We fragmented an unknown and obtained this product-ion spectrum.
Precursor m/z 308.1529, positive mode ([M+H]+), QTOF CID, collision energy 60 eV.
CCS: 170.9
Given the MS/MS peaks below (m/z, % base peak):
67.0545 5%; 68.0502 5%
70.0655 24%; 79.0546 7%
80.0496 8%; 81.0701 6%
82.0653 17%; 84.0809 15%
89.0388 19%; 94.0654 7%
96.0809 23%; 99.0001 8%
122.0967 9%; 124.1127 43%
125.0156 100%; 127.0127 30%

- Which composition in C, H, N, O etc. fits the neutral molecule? C16H22ClN3O
- Can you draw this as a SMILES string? O=C(NCc1ccccc1Cl)NC1CCN(C2CC2)CC1
